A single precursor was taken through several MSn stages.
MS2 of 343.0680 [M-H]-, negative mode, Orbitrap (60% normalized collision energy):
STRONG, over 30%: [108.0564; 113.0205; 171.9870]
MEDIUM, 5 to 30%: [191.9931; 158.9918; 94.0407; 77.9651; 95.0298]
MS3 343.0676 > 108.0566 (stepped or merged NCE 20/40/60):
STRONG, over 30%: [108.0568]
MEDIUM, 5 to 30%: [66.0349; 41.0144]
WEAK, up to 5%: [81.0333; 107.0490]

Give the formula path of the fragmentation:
C13H13F2N4O3S- -(C8H7F2NO3S)-> C5H6N3-
{"formula": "C13H14F2N4O3S", "smiles": "Fc1ccc(S(=O)(=O)NCC2CCC(c3ncn[nH]3)O2)c(F)c1", "name": "2,4-difluoro-N-{[(2R,5S)-5-(1H-1,2,4-triazol-5-yl)oxolan-2-yl]methyl}benzene-1-sulfonamide"}
